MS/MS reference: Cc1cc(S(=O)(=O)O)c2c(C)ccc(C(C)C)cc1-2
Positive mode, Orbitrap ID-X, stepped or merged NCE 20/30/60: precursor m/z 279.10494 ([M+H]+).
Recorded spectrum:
#Peak m/z, Intensity, Annotation
153.06957, 30, C12H9+
155.08519, 100, C12H11+
168.09312, 121, 
183.11669, 729, C14H15+
198.14014, 999, C15H18+
279.10446, 63, C15H19O3S+
